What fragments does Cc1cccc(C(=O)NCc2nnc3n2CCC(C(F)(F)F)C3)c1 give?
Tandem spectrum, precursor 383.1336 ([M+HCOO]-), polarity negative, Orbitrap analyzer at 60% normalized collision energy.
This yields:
**Large (above 30% of base peak)** 116.0312, 44.9977
**Medium (5-30%)** 76.0188, 160.0762, 134.0606 [C8H8NO-]
**Small (below 5%)** 41.9981 [CNO-], 150.0468 [C7H5FN3-], 271.0997 [C14H12FN4O-], 291.1055, 162.0468 [C8H5FN3-]
